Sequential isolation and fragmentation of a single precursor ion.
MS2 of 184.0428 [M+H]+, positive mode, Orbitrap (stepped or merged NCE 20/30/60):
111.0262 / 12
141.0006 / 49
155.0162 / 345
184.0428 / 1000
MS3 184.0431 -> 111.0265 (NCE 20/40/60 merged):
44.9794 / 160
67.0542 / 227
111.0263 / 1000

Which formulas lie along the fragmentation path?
C8H10NO2S+ -(C2H3NO2)-> C6H7S+
formula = C8H9NO2S
class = Organoheterocyclic compounds / Thienopyridines
smiles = C1CNCc2cc(C(=O)O)sc21
